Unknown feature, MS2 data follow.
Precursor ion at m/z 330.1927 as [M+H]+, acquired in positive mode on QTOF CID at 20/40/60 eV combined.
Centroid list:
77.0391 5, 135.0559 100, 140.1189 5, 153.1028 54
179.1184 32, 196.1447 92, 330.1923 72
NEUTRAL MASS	329.1852
PRECURSOR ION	C17H24N5O2+
FORMULA	C17H23N5O2
RDBE	9
SMILES	CCc1nnc(C2CCCN(C(=O)c3n[nH]c4c3CCC4)C2C)o1
NAME	(2S,3S)-1-{1H,4H,5H,6H-cyclopenta[c]pyrazole-3-carbonyl}-3-(5-ethyl-1,3,4-oxadiazol-2-yl)-2-methylpiperidine
